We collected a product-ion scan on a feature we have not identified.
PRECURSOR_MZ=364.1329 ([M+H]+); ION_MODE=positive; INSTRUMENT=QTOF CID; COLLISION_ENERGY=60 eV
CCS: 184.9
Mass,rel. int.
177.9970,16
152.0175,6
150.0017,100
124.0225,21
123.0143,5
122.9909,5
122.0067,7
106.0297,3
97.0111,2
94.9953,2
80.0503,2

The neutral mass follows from [M+H]+ as 364.1329 - 1.0073 = 363.1256 Da.
Formula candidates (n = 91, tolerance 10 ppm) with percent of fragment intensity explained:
C10H21N9O2S2 -0.9 ppm, 91%
C17H21N3O4S +1.0 ppm, 100%
C15H23F2N3OS2 +1.5 ppm, 91%
C11H22N7O3PS +3.8 ppm, 100%
Coverage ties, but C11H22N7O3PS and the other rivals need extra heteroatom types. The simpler C17H21N3O4S is right (+1.0 ppm; RDBE 9).
Which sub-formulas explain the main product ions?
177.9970 C8H4NO2S+, loss of C9H18N2O2
152.0175 C7H6NOS+, loss of C10H16N2O3
150.0017 C7H4NOS+, loss of C10H18N2O3
124.0225 C6H6NS+, loss of C11H16N2O4
123.0143 C6H5NS+, loss of C11H17N2O4
122.0067 C6H4NS+, loss of C11H18N2O4
For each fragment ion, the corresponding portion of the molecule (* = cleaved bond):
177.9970 *C(=O)c1cnc(-c2ccco2)s1
152.0175 *c1cnc(-c2ccco2)s1
150.0017 *c1cnc(-c2ccco2)s1
Best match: C1CN(C(=O)OC)CCC1C(C)NC(=O)c1cnc(-c2ccco2)s1 [C17H21N3O4S]
